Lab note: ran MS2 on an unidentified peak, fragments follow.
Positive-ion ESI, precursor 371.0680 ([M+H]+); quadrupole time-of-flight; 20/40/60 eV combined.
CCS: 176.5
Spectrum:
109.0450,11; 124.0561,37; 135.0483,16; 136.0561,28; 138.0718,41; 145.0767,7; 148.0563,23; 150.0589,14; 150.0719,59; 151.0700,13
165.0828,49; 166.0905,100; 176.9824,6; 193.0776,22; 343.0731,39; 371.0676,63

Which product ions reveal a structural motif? 109.0450 = fluorobenzyl. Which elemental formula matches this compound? C16H13F3N2O3S. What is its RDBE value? 10. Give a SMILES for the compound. O=C1CN(S(=O)(=O)c2c(F)cccc2F)CCN1c1cccc(F)c1.
